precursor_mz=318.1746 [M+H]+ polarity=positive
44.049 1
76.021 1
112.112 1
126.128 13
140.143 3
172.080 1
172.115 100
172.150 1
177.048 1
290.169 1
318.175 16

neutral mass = 317.1674
formula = C16H23N5S
precursor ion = C16H24N5S+
groups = secondary amine, thioether, benzene ring
smiles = c1ccc(-n2nnnc2SCCNCC2CCCCC2)cc1
instrument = Orbitrap ID-X
collision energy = NCE 15
